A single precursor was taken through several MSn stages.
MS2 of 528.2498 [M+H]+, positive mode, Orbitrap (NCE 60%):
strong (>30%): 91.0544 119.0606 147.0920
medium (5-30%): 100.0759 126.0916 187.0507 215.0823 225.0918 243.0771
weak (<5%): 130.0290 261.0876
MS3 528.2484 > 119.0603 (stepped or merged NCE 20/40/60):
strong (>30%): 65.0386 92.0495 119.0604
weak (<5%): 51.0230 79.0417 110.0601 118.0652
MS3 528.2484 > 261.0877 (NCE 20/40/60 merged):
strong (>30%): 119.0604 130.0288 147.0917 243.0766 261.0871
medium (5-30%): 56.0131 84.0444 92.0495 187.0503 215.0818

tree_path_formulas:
C31H34N3O5+ -(C24H27NO5)-> C7H7N2+
Formula: C31H33N3O5
Smiles: C(CCN1C(=O)C(=O)C(=C(O)c2ccc(OCc3ccccc3)c(C)c2)C1c1ccncc1)N1CCOCC1
